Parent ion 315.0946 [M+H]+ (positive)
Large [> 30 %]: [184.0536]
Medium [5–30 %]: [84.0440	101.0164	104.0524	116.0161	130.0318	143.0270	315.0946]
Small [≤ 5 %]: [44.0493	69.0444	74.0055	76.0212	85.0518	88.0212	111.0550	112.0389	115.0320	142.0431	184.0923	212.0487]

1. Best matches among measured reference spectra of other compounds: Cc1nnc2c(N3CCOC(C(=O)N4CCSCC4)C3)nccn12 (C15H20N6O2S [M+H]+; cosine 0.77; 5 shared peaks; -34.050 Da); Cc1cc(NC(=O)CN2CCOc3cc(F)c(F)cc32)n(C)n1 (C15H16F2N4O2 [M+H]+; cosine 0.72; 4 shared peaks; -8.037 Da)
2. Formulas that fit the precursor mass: C12H18N4O2S2 (+0.7 ppm), C11H20ClFN2O3S (+1.9 ppm), C15H17F2O3P (-3.2 ppm), C9H16F2N4O4S (+4.1 ppm); 35 CHNOPSFCl formulas within 5 ppm
3. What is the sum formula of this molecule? C12H18N4O2S2
4. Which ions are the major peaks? 184.0536 C7H10N3OS+, 116.0161 C4H6NOS+, 84.0440 C4H6NO+
5. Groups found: amide, thioether, morpholine
6. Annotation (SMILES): Cc1nsc(N2CCOC(C(=O)N3CCSCC3)C2)n1
7. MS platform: Orbitrap ID-X
8. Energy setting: NCE 45
